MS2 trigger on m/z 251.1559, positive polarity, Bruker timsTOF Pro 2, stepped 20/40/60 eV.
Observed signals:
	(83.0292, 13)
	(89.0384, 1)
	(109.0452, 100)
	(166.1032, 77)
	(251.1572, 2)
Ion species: [M+H]+
Elemental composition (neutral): C14H19FN2O
What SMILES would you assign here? CCC(N)C(=O)N(Cc1cccc(F)c1)C1CC1
